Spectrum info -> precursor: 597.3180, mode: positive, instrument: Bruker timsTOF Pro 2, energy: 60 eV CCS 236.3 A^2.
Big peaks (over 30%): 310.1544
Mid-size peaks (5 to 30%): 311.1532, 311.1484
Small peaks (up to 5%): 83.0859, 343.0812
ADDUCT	[2M+Na]+
FORMULA	C16H21N3O2
FRAGMENTS	83.0859 C6H11+
SMILES	C1CCC(OC(CC)c2nc(-c3ccccn3)no2)CC1
